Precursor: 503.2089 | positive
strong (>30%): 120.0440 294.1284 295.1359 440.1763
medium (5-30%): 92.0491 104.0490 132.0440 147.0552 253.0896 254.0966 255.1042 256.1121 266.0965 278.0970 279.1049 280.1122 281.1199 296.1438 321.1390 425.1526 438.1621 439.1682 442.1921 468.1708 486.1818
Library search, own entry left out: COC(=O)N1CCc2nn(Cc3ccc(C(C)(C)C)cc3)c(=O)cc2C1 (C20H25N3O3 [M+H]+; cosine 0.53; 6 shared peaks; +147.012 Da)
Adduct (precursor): [M+H]+
Monoisotopic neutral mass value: 502.2005
Assigned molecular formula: C31H26N4O3
What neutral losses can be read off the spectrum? H3N (ammonia) to 486.1818
Groups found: amide, alcohol, benzene ring, indole, pyrimidine
Proposed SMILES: Cc1c(-c2ccc(C(N)=O)c3[nH]c4cc(C(C)(C)O)ccc4c23)cccc1-n1cnc2ccccc2c1=O
Which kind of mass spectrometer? Orbitrap ID-X
CE: NCE 60
